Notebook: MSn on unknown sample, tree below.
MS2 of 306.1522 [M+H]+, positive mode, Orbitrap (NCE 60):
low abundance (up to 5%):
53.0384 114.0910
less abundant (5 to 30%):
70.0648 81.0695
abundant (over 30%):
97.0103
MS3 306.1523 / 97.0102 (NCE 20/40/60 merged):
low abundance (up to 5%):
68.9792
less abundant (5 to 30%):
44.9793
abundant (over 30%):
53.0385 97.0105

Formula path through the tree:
C17H24NO2S+, minus C12H19NO2 gives C5H5S+
Deduce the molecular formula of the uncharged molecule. C17H23NO2S
Elucidated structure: O=C(C1CC=CCC1)N(Cc1cccs1)C1CCOCC1
